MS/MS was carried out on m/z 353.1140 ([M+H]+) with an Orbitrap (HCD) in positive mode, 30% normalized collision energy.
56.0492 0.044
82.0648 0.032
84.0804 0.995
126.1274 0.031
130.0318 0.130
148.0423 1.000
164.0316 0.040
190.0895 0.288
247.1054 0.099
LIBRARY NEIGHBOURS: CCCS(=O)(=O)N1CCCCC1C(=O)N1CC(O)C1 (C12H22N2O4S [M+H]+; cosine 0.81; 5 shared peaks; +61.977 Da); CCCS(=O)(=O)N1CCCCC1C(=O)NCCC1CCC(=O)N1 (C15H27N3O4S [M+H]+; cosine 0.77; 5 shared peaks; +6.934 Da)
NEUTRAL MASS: 352.1068
CANDIDATE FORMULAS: C14H19F3N2O3S (-0.4 ppm), C12H13F5N6O (-1.1 ppm), C10H21N6O4PS (-4.4 ppm); 49 CHNOPSFCl formulas within 5 ppm
FORMULA: C14H19F3N2O3S
FRAGMENTS: 247.1054 C11H14F3N2O+, 190.0895 C8H16NO2S+, 148.0423 C5H10NO2S+, 130.0318 C5H8NOS+, 84.0804 C5H10N+
SMILES: CC(C)S(=O)(=O)N1CCC(COc2cccc(C(F)(F)F)n2)C1
